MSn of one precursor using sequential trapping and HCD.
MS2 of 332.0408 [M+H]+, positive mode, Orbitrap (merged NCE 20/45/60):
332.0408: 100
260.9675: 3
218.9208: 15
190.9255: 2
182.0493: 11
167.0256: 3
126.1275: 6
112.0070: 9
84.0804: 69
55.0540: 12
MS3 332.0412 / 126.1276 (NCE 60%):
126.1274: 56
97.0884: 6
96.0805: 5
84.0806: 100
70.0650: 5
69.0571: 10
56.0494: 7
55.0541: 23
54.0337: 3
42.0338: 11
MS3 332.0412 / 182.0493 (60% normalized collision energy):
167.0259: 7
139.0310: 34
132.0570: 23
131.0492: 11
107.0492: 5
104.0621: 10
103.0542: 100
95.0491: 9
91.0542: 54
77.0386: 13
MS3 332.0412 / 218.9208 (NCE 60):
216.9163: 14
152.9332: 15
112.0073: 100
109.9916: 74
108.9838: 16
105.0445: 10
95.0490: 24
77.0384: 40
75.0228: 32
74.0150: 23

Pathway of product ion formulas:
C14H20BrClNO+, minus C6H4BrClO gives C8H16N+
C14H20BrClNO+, minus C4H9BrN gives C10H11ClO+
C14H20BrClNO+, minus C7H15N gives C7H5BrClO+
Q: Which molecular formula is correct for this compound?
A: C14H19BrClNO
Q: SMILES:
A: Clc1cc(Br)ccc1OCCCCN1CCCC1
Q: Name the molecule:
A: 1-[4-(4-bromo-2-chlorophenoxy)butyl]pyrrolidine
